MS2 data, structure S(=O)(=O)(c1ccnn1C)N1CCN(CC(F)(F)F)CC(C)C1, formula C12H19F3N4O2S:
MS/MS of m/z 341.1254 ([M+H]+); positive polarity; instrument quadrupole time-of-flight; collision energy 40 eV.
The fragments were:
Abundant, above 30% of base peak: m/z 145.0072 [C4H5N2O2S+], 154.0844 [C6H11F3N+]
Less abundant, 5-30%: m/z 84.0817 [C5H10N+], 126.0531 [C4H7F3N+], 152.0687 [C6H9F3N+], 153.0656, 188.0494 [C6H10N3O2S+], 194.1033
